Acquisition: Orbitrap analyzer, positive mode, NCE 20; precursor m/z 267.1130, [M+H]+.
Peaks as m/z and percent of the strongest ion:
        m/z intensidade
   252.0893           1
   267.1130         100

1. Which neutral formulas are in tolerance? C8H16ClFN6O (-0.3 ppm), C16H14N2O2 (+0.7 ppm), C10H20Cl2N4 (-2.9 ppm), C8H18N4O4S (+3.2 ppm), C11H15ClN6 (+4.0 ppm); 11 CHNOPSFCl formulas within 5 ppm
2. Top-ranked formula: C16H14N2O2
3. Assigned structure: c1ccccc1-c1cnc2cc(OC)c(OC)cc2n1
